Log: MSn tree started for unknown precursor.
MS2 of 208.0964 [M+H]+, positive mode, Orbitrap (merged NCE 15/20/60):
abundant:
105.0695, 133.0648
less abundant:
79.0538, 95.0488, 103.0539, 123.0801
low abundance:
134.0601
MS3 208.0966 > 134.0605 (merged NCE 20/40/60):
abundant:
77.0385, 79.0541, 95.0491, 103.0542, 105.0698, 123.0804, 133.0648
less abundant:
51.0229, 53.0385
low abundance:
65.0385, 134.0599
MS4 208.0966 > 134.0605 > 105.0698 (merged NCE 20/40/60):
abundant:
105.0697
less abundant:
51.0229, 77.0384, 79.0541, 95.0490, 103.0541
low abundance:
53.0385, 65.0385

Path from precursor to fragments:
C11H14NO3+ -(C3H6O2)-> C8H8NO+
Question: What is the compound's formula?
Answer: C11H13NO3
Question: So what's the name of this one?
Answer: 3,5-dimethylbenzoic acid glycine
Question: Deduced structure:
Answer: Cc1cc(C)cc(C(=O)NCC(=O)O)c1
